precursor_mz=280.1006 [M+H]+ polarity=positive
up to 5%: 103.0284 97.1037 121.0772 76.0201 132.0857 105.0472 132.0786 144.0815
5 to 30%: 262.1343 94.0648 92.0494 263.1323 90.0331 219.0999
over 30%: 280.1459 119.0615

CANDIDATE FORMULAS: C7H17N7OS2 (-1.0 ppm), C14H17NO3S (+1.5 ppm), C9H18ClN5OS (+4.5 ppm), C10H17NO8 (-7.5 ppm), C6H13F4N5O3 (-7.6 ppm); 23 CHNOPSFCl formulas within 10 ppm
FORMULA: C14H17NO3S
GROUPS: ester; lactam; thioether; benzene ring
SMILES: O=C1C(Sc2cccc(COC(C)=O)c2)CCN1C
INSTRUMENT: Bruker timsTOF Pro 2
COLLISION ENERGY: stepped 20/40/60 eV
CCS: 231.3
